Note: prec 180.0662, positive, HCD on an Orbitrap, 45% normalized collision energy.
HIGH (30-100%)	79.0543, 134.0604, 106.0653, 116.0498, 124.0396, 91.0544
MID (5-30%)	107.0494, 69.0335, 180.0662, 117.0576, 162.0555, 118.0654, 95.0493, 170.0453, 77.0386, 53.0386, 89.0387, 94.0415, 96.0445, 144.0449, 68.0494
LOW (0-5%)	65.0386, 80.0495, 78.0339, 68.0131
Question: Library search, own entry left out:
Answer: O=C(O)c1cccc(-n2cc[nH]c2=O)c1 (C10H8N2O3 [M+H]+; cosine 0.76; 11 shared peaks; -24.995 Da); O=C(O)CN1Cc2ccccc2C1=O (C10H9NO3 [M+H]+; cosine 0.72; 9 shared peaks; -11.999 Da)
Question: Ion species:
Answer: [M+H]+
Question: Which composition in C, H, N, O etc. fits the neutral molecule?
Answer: C9H9NO3
Question: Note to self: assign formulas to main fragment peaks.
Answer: 134.0604 C8H8NO+, 116.0498 C8H6N+, 106.0653 C7H8N+
Question: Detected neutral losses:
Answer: CH2O2 (formic acid (or H2O + CO)) to 134.0604
Question: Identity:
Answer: 6-cyclopropyl-2-oxo-1,2-dihydropyridine-4-carboxylic acid
Question: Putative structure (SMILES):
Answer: O=C(O)c1cc(C2CC2)[nH]c(=O)c1
